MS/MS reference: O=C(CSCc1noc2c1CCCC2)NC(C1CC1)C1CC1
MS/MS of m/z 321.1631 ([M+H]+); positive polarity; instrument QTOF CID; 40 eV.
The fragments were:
**Intense** 67.055 [C5H7+],95.086 [C7H11+]
**Moderate** 77.040 [C6H5+],91.055 [C7H7+],93.070 [C7H9+],182.064 [C9H12NOS+]
**Faint** 65.039 [C5H5+],79.055 [C6H7+],80.062 [C6H8+],108.081 [C7H10N+],128.053 [C6H10NS+],136.076 [C8H10NO+],140.053 [C7H10NS+]
